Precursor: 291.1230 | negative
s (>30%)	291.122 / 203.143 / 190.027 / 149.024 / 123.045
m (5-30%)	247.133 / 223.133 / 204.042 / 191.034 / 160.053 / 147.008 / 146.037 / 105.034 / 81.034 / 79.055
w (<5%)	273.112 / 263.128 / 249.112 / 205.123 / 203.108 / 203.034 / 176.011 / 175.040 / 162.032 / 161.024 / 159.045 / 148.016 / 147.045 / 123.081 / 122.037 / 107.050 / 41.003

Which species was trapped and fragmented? [M-H]-. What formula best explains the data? C16H20O5. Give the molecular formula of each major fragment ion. 273.112 C16H17O4-; 263.128 C15H19O4-; 247.133 C15H19O3-. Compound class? Phenylpropanoids and polyketides > Macrolides and analogues. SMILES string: CC1CCCCCC(=O)c2c(O)cc(O)cc2CC(=O)O1. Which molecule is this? Curvularin. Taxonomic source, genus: Penicillium. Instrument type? Orbitrap ID-X. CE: NCE 45%.
